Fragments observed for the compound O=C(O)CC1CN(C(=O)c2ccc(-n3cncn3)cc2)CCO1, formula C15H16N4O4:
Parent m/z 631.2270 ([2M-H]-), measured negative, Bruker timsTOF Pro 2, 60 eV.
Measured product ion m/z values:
231.088: 11 C11H11N4O2-; 188.046: 100; 144.056: 59 C8H6N3-; 117.045: 2
CCS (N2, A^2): 231.2
